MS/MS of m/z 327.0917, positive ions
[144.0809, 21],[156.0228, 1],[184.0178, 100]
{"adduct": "[M+H]+", "formula": "C16H14N4O2S", "rdbe": "12", "smiles": "Cc1n[nH]c(SCC(=O)Nc2ccc3ccccc3c2)nc1=O", "instrument": "Orbitrap ID-X", "collision_energy": "20% (normalized)"}
